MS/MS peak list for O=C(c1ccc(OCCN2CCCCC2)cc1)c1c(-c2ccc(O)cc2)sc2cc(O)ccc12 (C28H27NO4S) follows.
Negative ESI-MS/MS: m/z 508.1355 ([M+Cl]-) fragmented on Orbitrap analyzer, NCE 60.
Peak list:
{361.0531, 21} <C21H13O4S->, {360.0448, 100}, {332.0504, 7}, {267.0105, 15}, {241.0315, 30}, {240.0239, 35}, {239.0160, 60}
